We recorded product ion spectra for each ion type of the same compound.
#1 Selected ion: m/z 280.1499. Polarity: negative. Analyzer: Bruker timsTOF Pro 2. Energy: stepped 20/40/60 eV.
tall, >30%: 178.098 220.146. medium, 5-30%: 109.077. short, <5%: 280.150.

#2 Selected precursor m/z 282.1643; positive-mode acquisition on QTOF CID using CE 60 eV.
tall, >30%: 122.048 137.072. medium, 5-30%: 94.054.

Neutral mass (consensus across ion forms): 281.1572 from 280.1499 as [M-H]-, 281.1570 from 282.1643 as [M+H]+
Question: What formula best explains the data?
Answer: C14H23N3OS
Question: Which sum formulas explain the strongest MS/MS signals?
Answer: from the [M+H]+ precursor, 137.072 C7H9N2O+; 122.048 C6H6N2O+; 94.054 C5H6N2+
Question: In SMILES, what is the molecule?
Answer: N1(C(=O)c2cc(C(C)C)[nH]n2)CCSC(C(C)C)C1
Question: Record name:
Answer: 2-(propan-2-yl)-4-[5-(propan-2-yl)-1H-pyrazole-3-carbonyl]thiomorpholine
